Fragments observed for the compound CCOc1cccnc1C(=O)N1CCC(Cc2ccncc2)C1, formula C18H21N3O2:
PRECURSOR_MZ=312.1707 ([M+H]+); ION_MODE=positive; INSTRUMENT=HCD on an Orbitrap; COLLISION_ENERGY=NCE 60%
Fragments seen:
122.0596 100 C7H8NO+
104.0490 29 C7H6N+
78.0334 23 C5H4N+
94.0647 16 C6H8N+
96.0440 7 C5H6NO+
132.0441 5 C8H6NO+
95.0487 4 C6H7O+
112.0389 4
150.0546 3 C8H8NO2+
67.0539 3 C5H7+
51.0227 2 C4H3+
